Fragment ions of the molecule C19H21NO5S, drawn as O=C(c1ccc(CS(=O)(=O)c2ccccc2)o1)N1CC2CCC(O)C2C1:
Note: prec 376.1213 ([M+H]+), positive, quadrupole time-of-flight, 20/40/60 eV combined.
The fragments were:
low abundance: 110.097 [C7H12N+] | less abundant: 80.026 [C5H4O+] 81.034 [C5H5O+] 108.021 [C6H4O2+] 216.103 [C13H14NO2+] 217.111 [C13H15NO2+] 249.022 [C12H9O4S+] 358.111 [C19H20NO4S+] | abundant: 206.118 [C12H16NO2+] 234.113 [C13H16NO3+] 235.121 [C13H17NO3+] 376.122 [C19H22NO5S+]
CCS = 188.2
